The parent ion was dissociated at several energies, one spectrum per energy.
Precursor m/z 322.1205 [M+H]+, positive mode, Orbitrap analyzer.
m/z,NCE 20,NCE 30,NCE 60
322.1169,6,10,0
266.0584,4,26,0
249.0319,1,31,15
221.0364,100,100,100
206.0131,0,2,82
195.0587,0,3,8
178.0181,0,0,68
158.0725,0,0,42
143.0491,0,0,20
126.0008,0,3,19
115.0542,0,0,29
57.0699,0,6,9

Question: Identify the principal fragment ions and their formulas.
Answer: 266.0584 C13H13ClNO3+, 249.0319 C13H10ClO3+, 221.0364 C12H10ClO2+, 206.0131 C11H7ClO2+, 178.0181 C10H7ClO+, 143.0491 C10H7O+
Question: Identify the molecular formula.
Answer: C17H20ClNO3
Question: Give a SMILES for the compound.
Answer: COc1ccc(-c2ccc(CNCC3CCCO3)o2)cc1Cl
